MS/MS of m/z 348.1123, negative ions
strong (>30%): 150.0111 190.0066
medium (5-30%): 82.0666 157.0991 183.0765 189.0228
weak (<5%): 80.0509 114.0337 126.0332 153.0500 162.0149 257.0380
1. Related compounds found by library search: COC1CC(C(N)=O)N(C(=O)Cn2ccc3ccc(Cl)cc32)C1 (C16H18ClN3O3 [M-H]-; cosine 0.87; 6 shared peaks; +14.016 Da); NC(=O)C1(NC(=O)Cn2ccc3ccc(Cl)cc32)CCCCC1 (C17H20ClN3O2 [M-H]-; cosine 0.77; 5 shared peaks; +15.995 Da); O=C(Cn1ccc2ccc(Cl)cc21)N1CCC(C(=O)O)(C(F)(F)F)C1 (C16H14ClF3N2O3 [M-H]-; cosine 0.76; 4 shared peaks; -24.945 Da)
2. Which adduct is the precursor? [M-H]-
3. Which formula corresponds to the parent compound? C17H20ClN3O3
4. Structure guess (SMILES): COCC1(C(N)=O)CCCN1C(=O)Cn1ccc2ccc(Cl)cc21
5. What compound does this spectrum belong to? 1-[2-(6-chloro-1H-indol-1-yl)acetyl]-2-(methoxymethyl)pyrrolidine-2-carboxamide
6. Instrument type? Bruker timsTOF Pro 2
7. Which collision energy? 60 eV
8. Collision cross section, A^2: 180.7
